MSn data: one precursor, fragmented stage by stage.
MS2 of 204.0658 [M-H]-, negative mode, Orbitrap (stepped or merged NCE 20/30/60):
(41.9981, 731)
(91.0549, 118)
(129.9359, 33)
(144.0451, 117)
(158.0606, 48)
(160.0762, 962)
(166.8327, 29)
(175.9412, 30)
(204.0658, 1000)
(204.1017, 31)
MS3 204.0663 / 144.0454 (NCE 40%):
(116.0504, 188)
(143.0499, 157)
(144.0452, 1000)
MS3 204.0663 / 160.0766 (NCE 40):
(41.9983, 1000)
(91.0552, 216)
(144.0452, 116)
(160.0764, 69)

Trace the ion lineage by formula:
C11H10NO3-, minus C2H4O2 gives C9H6NO-
C11H10NO3-, minus CO2 gives C10H10NO-
What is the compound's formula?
C11H11NO3
Structure, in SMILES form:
CC(C(=O)O)N1Cc2ccccc2C1=O
